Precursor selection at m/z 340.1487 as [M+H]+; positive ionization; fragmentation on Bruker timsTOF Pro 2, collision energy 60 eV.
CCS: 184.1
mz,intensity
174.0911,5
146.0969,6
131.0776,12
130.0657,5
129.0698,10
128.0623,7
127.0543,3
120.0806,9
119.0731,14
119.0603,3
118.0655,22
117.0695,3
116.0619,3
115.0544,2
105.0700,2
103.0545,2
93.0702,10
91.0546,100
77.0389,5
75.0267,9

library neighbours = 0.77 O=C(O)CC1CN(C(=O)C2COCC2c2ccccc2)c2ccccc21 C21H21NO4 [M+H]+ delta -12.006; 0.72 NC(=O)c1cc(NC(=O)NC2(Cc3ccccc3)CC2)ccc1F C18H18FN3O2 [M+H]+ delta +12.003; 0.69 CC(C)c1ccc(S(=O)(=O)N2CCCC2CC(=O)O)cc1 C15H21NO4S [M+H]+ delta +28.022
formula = C19H21N3OS
fragments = 146.0969 C10H12N+; 120.0806 C8H10N+; 119.0731 C8H9N+; 118.0655 C8H8N+; 93.0702 C7H9+; 91.0546 C7H7+; 77.0389 C6H5+; 75.0267 C3H7S+
diagnostic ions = 91.0546 = benzyl/tropylium; 77.0389 = phenyl
smiles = CSC(C)C(=O)NCc1ccc(Cn2cnc3ccccc32)cc1
